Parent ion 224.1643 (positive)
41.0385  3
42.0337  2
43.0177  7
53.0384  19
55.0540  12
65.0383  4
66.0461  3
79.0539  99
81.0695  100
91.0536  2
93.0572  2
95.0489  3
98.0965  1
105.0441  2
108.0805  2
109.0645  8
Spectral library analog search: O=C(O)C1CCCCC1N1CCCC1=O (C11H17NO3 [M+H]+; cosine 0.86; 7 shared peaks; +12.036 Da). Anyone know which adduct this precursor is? [M+H-H2O]+. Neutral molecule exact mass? 241.1678. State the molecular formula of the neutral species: C13H23NO3. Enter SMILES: C(C)C(C)(O)C(CO)NC(=O)C(C)=CC=CC. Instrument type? Orbitrap ID-X. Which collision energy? NCE 60.
